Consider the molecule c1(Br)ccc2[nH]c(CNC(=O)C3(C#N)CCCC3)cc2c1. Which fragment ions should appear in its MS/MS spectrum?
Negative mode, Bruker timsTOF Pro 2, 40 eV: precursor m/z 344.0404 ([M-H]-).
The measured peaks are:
idx;m/z;Rel. Int.;annotation
1;248.983;14;
2;248.967;40;C10H6BrN2O-
3;220.970;37;C9H6BrN2-
4;193.961;100;C8H5BrN-
5;137.074;12;C7H9N2O-
6;94.066;19;C6H8N-
7;92.051;31;C6H6N-
8;78.919;16;Br-
CCS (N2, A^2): 176.4
